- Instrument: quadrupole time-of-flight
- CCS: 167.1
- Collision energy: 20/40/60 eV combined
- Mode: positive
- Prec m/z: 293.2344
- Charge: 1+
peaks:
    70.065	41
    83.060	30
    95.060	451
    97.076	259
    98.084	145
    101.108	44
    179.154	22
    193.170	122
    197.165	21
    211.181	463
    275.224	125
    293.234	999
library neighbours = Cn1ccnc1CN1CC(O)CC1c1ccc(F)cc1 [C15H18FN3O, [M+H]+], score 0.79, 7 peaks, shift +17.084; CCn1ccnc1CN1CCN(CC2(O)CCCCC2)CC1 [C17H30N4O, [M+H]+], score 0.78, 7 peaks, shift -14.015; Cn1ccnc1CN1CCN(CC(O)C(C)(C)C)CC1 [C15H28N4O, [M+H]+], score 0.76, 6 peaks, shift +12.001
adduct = [M+H]+
formula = C16H28N4O
fragments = 275.224 C16H27N4+; 211.181 C12H23N2O+; 193.170 C12H21N2+; 101.108 C5H13N2+; 98.084 C5H10N2+; 97.076 C5H9N2+; 95.060 C5H7N2+; 70.065 C4H8N+
neutral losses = H2O (water) to 275.224
smiles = Cn1ccnc1CN1CCN(CC2(O)CCCCC2)CC1
name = 1-({4-[(1-methyl-1H-imidazol-2-yl)methyl]piperazin-1-yl}methyl)cyclohexan-1-ol
